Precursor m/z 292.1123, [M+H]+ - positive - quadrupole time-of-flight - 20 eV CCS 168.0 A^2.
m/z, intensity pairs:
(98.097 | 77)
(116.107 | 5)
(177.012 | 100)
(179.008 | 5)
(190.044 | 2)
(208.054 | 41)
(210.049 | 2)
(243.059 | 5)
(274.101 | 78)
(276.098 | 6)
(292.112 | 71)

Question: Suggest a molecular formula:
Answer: C14H17N3O2S
Question: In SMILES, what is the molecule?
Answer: c1(-c2cccs2)cc(C(=O)N(C)C2CCCC2O)[nH]n1
